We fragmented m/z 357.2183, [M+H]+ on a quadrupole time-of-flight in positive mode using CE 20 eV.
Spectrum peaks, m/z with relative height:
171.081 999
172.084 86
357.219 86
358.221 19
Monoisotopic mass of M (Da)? 356.2100. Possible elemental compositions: C21H28N2O3 (+2.9 ppm), C12H33N6O2PS (-3.7 ppm), C26H28O (-8.4 ppm); 42 CHNOPSFCl formulas within 10 ppm. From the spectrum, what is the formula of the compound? C21H28N2O3. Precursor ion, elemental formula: C21H29N2O3+. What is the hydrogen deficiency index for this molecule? 9. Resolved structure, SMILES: COc1ccc(CN2CCCC(O)(CC(=O)N(C)C)C2)c2ccccc12.
